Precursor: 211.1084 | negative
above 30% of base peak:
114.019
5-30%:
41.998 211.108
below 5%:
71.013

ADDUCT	[M-H]-
NEUTRAL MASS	212.1161
CANDIDATE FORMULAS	C8H18F2N2S (-0.9 ppm), C10H16N2O3 (-2.0 ppm), C5H17ClN6O (+2.1 ppm)
FORMULA	C10H16N2O3
FRAGMENTS	114.019 C4H4NO3-, 71.013 C3H3O2-, 41.998 CNO-
DIAGNOSTIC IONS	41.998 = cyanate
SMILES	CC(NC(=O)N1CC2CCC1C2)C(=O)O
INSTRUMENT	Orbitrap ID-X
COLLISION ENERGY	NCE 20
